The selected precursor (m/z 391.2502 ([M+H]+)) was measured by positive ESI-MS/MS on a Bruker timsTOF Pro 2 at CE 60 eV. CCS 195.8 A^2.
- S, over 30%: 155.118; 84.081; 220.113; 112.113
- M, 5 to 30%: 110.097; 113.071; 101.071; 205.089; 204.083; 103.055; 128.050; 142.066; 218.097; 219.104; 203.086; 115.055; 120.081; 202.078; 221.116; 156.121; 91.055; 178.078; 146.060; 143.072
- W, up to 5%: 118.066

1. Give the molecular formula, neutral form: C24H30N4O
2. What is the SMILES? O=C(NCCCN1CCCC1)NCC(c1ccccc1)c1c[nH]c2ccccc12
